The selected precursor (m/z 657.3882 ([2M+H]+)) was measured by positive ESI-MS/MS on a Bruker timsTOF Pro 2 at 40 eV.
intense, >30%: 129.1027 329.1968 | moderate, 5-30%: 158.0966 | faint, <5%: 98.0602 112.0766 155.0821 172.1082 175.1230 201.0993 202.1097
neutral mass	328.1899
formula	C18H24N4O2
fragments	329.1968 C18H25N4O2+, 175.1230 C11H15N2+, 158.0966 C11H12N+, 129.1027 C6H13N2O+
smiles	Cc1cccc2c(CCNC(=O)NC3CCC(=O)N(C)C3)c[nH]c12
